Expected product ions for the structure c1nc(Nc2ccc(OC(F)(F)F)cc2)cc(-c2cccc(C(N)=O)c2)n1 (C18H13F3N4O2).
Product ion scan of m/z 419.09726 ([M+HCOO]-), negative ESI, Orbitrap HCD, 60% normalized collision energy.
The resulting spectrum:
peak_mz;Relative intensity (%)
41.99832;6.3
84.99054;39.5
244.08733;2.2
260.08227;3.0
261.08990;16.0
264.09326;4.3
287.09305;3.0
303.08762;9.8
304.09543;100.0
307.09906;2.7
330.08466;4.5
373.09009;19.2
